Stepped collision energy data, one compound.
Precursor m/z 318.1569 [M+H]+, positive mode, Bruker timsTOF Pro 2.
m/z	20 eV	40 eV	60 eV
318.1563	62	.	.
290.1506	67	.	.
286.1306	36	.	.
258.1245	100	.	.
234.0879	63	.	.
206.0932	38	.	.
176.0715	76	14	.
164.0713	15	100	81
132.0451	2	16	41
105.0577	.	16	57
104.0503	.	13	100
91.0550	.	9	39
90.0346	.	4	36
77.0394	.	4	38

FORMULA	C15H19N5O3
NAME	methyl 4-[2-(5-tert-butyl-1H-1,2,3,4-tetrazol-1-yl)acetamido]benzoate
SMILES	COC(=O)c1ccc(NC(=O)Cn2nnnc2C(C)(C)C)cc1
